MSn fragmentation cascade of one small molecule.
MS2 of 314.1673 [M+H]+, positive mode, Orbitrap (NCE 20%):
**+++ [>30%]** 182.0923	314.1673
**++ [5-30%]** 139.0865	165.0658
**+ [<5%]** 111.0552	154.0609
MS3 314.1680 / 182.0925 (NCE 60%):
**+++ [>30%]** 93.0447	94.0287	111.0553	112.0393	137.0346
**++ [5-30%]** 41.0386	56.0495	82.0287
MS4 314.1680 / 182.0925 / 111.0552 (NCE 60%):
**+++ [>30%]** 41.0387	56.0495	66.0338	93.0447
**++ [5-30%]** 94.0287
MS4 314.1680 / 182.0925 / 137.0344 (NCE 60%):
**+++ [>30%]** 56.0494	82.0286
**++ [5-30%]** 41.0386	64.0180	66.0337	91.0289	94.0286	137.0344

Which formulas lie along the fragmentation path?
C15H22F2N3O2+, minus C7H10F2 gives C8H12N3O2+, minus C3H5NO gives C5H7N2O+
C15H22F2N3O2+, minus C7H10F2 gives C8H12N3O2+, minus C2H7N gives C6H5N2O2+
Formula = C15H21F2N3O2
Smiles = CCOc1cccc(NC(=O)NC2(C)CCC(F)(F)CC2)n1
